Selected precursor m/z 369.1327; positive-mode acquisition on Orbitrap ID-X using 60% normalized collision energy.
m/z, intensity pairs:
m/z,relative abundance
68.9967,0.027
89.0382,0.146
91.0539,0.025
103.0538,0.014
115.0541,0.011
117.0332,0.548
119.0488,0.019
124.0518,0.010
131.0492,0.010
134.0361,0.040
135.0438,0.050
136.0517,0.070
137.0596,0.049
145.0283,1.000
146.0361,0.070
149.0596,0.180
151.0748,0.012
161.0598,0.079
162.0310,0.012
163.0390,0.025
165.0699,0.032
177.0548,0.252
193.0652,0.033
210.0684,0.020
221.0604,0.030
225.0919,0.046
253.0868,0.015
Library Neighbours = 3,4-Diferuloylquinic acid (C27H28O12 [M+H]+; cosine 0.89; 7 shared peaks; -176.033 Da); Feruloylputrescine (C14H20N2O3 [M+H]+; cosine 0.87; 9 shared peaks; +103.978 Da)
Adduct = [M+H]+
Formula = C21H20O6
Precursor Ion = C21H21O6+
Fragments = 177.0548 C10H9O3+, 161.0598 C10H9O2+, 149.0596 C9H9O2+, 146.0361 C9H6O2+, 145.0283 C9H5O2+, 136.0517 C8H8O2+, 117.0332 C8H5O+, 89.0382 C7H5+
Smiles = C(=CC(=O)CC(=O)C=Cc1ccc(O)c(OC)c1)c1ccc(O)c(OC)c1
Name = curcumin
Main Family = Zingiberaceae
